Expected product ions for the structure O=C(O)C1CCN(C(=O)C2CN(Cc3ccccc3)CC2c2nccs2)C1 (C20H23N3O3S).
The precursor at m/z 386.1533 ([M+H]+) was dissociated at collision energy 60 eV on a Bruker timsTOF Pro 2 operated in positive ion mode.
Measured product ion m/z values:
m/z	abundance
80.0499	0.03
91.0546	1.00
97.0111	0.02
123.0140	0.04
124.0219	0.46
151.0325	0.04
152.0168	0.20
CCS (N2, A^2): 190.5
